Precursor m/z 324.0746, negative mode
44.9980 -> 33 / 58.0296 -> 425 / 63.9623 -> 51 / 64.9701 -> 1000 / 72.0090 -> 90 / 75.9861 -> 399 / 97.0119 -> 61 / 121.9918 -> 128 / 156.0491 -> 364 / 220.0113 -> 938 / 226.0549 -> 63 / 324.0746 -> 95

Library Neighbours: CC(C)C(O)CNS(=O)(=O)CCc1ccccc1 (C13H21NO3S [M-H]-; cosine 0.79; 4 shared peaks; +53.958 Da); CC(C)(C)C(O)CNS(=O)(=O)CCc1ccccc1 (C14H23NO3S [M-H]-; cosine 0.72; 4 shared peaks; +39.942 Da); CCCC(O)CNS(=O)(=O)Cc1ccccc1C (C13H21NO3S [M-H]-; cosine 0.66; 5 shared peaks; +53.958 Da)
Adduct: [M-H]-
Formula: C15H19NO3S2
Fragments: 220.0113 C7H10NO3S2-; 64.9701 HO2S-; 58.0296 C2H4NO-
Groups: alcohol; sulfonamide; benzene ring; thiophene
Smiles: Cc1ccsc1C(O)CNS(=O)(=O)CCc1ccccc1
Instrument: Orbitrap ID-X
Collision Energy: 20% (normalized)
